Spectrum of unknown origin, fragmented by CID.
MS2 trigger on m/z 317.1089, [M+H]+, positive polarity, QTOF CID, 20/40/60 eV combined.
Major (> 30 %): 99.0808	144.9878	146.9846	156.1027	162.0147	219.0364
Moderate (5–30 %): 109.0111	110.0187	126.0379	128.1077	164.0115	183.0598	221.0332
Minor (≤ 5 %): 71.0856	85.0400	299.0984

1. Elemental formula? C14H21ClN2O2S
2. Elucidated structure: CC(C)(C)CC(=O)NCC(=O)NCCc1ccc(Cl)s1
